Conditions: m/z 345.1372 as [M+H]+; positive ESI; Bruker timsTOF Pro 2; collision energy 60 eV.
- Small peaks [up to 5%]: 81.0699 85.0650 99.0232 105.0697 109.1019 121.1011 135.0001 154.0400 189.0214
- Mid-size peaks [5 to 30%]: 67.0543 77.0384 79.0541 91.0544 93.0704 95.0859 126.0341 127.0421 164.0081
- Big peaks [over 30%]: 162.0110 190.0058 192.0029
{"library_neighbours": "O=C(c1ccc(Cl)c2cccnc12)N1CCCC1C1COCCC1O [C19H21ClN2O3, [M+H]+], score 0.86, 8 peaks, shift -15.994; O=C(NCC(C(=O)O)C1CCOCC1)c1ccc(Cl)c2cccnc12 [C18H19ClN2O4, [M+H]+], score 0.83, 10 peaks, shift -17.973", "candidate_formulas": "C15H22FN2O4P (-0.6 ppm), C19H21ClN2O2 (+2.2 ppm), C13H26Cl2N2O4 (+8.6 ppm); 72 CHNOPSFCl formulas within 10 ppm", "formula": "C19H21ClN2O2", "fragments": "190.0058 C10H5ClNO+, 162.0110 C9H5ClN+, 127.0421 C9H5N+", "diagnostic_ions": "77.0384 = phenyl", "smiles": "O=C(NC1CCOC2(CCCC2)C1)c1ccc(Cl)c2cccnc12"}
